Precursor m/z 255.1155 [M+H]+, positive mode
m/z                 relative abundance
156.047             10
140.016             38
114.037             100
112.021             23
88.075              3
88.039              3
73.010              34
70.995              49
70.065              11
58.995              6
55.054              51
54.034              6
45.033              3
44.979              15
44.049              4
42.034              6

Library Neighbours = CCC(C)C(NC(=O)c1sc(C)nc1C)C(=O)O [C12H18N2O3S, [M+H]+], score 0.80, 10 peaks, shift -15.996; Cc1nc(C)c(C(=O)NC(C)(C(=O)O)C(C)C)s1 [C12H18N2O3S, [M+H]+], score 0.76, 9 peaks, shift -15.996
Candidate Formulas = C12H18N2O2S (-2.7 ppm), C14H19ClO2 (+3.4 ppm), C10H12F2N6 (-3.6 ppm); 9 CHNOPSFCl formulas within 5 ppm
Formula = C12H18N2O2S
Groups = amide, alcohol, thiazole
Smiles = Cc1nc(C)c(C(=O)N(CCO)C2CCC2)s1
Instrument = Orbitrap ID-X
Collision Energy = 60% (normalized)
